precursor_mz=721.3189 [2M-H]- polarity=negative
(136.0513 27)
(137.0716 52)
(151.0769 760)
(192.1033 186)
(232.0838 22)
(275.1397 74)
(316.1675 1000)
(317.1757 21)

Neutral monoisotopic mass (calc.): 361.1638
What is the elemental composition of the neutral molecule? C18H23N3O5
MS2 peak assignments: 316.1675 C17H22N3O3-; 192.1033 C11H14NO2-; 151.0769 C9H11O2-
functional_groups: carboxylic acid, methoxy, tertiary amine, benzene ring, piperidine
Resolved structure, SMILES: COc1cc(OC)cc(C(C(=O)O)N2CCCC(c3nc(C)no3)C2)c1
MS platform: Bruker timsTOF Pro 2
CE: 40 eV
CCS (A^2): 270.8
